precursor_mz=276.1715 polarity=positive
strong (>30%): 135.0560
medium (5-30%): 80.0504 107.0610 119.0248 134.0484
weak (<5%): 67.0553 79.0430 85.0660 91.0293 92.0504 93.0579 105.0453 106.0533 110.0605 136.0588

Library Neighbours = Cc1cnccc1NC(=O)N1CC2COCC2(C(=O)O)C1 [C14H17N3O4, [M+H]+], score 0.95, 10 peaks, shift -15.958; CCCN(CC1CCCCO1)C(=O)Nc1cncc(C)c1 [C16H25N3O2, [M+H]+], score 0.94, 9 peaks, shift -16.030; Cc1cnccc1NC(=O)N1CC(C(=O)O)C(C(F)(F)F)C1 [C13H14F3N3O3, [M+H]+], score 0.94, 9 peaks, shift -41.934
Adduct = [M+H]+
Candidate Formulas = C13H26NO3P (-2.9 ppm), C15H21N3O2 (+3.1 ppm), C10H22ClN7 (+6.2 ppm), C10H21F4N3O (+7.8 ppm), C12H25N3O2S (-9.2 ppm); 9 CHNOPSFCl formulas within 10 ppm
Formula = C15H21N3O2
Precursor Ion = C15H22N3O2+
Fragments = 135.0560 C7H7N2O+; 119.0248 C6H3N2O+; 107.0610 C6H7N2+
Groups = urea; pyridine; morpholine
Smiles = Cc1cnccc1NC(=O)N1CC(C)OC2(CCC2)C1
Name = 6-methyl-N-(3-methylpyridin-4-yl)-5-oxa-8-azaspiro[3.5]nonane-8-carboxamide
Instrument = Bruker timsTOF Pro 2
Collision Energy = 60 eV
Ccs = 170.6
